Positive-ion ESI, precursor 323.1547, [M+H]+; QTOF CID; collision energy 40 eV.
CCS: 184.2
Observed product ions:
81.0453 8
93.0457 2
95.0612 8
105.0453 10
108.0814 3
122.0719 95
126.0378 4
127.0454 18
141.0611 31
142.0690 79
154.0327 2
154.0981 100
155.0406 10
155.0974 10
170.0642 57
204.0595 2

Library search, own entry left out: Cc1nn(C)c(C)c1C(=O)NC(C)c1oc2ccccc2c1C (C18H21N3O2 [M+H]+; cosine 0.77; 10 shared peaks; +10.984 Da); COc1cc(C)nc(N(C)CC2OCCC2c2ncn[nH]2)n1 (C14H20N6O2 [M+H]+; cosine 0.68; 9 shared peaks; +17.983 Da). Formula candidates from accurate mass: C20H19FN2O (-2.2 ppm), C15H22N4O2S (+3.3 ppm), C14H24ClF5 (-3.9 ppm), C17H20F2N2O2 (-5.8 ppm), C20H22N2S (-9.1 ppm); 38 CHNOPSFCl formulas within 10 ppm. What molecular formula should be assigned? C15H22N4O2S. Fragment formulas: 170.0642 C8H12NOS+; 154.0981 C7H12N3O+; 142.0690 C7H12NS+; 141.0611 C7H11NS+; 122.0719 C6H8N3+. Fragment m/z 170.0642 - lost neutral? C7H11N3O. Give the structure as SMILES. COCc1nc(C)cc(NC(CO)c2csc(C(C)C)n2)n1. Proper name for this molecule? 2-{[2-(methoxymethyl)-6-methylpyrimidin-4-yl]amino}-2-[2-(propan-2-yl)-1,3-thiazol-4-yl]ethan-1-ol.
